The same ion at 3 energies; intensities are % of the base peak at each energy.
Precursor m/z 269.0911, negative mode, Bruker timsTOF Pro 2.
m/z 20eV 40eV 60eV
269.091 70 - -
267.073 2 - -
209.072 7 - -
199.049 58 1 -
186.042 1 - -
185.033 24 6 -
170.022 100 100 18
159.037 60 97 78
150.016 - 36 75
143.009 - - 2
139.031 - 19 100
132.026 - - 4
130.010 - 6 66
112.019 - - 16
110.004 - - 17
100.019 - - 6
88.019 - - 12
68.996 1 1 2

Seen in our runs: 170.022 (C8H3F3N-) tops the low-energy scan, 139.031 (C9H3N2-) tops the high-energy scan.
{"adduct": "[M-H]-", "fragments": "199.049 C9H6F3N2-, 185.033 C8H4F3N2-, 170.022 C8H3F3N-, 159.037 C9H4FN2-, 150.016 C8H2F2N-, 139.031 C9H3N2-, 130.010 C8HFN-, 112.019 C8H2N-", "formula": "C13H13F3N2O", "name": "3-[(2-cyclopropyl-2-hydroxyethyl)amino]-4-(trifluoromethyl)benzonitrile", "smiles": "N#Cc1ccc(C(F)(F)F)c(NCC(O)C2CC2)c1"}
